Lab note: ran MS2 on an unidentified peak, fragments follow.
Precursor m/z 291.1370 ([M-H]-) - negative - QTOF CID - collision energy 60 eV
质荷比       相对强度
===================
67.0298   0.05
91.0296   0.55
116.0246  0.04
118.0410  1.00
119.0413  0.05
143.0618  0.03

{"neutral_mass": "292.1436", "precursor_ion": "C16H15N6-", "fragments": "143.0618 C9H7N2-, 118.0410 C6H4N3-, 116.0246 C6H2N3-, 91.0296 C5H3N2-", "formula": "C16H16N6", "rdbe": "12", "groups": "nitrile; pyridine", "smiles": "CC(C)C(Nc1ccc(C#N)cn1)c1nnc2ccccn12"}
